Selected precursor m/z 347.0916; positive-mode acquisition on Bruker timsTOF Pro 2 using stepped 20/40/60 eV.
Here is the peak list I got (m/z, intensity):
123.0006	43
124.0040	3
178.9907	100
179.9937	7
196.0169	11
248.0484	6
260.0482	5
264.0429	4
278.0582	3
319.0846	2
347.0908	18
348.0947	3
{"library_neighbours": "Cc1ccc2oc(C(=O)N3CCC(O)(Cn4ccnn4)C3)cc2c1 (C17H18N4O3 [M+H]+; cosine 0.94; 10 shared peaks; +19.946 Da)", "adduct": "[M+H]+", "neutral_mass": "346.0833", "candidate_formulas": "C22H18S2 (-1.9 ppm), C9H17F2N4O6P (-3.0 ppm), C16H15ClN4O3 (+3.0 ppm), C16H14F4O4 (+4.3 ppm); 111 CHNOPSFCl formulas within 10 ppm", "formula": "C16H15ClN4O3", "rdbe": "11", "smiles": "O=C(c1cc2cc(Cl)ccc2o1)N1CCC(O)(Cn2ccnn2)C1", "name": "1-(5-chloro-1-benzofuran-2-carbonyl)-3-[(1H-1,2,3-triazol-1-yl)methyl]pyrrolidin-3-ol"}
